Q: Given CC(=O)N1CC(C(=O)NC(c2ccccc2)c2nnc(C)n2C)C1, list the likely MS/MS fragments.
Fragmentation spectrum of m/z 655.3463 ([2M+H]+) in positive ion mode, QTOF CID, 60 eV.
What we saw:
Abundant [30-100%] | 98.0718 [C4H8N3+], 106.0658 [C7H8N+], 126.0545 [C6H8NO2+], 164.0828 [C8H10N3O+], 186.1027 [C11H12N3+], 190.0860, 269.1397 [C15H17N4O+]
Less abundant [5-30%] | 84.0452 [C4H6NO+], 146.0969 [C10H12N+], 203.1292 [C11H15N4+], 328.1767 [C17H22N5O2+]
Low abundance [0-5%] | 118.0667 [C8H8N+], 160.0750 [C10H10NO+], 187.0984 [C10H11N4+], 231.1134 [C13H15N2O2+]
CCS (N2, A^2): 244.3
